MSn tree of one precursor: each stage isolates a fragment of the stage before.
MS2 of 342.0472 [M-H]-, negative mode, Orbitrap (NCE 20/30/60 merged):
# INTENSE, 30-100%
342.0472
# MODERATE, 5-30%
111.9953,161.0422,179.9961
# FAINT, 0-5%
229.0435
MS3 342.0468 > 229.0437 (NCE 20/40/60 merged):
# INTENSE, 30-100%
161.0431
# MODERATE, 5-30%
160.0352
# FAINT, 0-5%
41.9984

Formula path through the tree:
C17H13ClN3OS- -(C5H4ClN)-> C12H9N2OS-
Formula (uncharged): C17H14ClN3OS
Structural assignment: c1ccc(C(=O)Nc2nc(-c3ccc(C)cc3C)cs2)c(Cl)n1
